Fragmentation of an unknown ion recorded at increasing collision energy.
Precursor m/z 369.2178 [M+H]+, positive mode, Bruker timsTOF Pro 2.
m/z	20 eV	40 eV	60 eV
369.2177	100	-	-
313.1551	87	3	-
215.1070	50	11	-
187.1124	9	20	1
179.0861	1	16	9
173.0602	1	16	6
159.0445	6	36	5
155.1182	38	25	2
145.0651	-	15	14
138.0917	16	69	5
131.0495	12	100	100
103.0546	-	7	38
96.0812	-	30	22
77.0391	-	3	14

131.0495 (C9H7O+) becomes the base peak at high energy, while 369.2177 (C22H29N2O3+) holds that role at low energy.
fragments: 313.1551 C18H21N2O3+, 215.1070 C14H15O2+, 187.1124 C13H15O+, 179.0861 C14H11+, 173.0602 C11H9O2+, 159.0445 C10H7O2+, 155.1182 C8H15N2O+, 145.0651 C10H9O+
formula: C22H28N2O3
smiles: Cc1noc(C)c1C(C)CNC(=O)C1CC12CC(C)(C)Oc1ccccc12
